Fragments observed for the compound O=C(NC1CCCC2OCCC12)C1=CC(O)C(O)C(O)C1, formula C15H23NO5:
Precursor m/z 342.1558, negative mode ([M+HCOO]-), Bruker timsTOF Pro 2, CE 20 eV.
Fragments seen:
tall: 250.1446 260.1289 278.1395 296.1496 342.1552. medium: 111.0446 222.1130 252.1249.
Ion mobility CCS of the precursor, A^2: 180.8
